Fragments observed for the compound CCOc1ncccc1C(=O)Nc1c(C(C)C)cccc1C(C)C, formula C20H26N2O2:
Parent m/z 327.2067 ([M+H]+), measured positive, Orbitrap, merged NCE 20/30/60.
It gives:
112.0390 (9), 122.0234 (60, C6H4NO2+), 150.0548 (100, C8H8NO2+), 243.1130 (18, C14H15N2O2+), 285.1602 (61, C17H21N2O2+), 327.2046 (51)
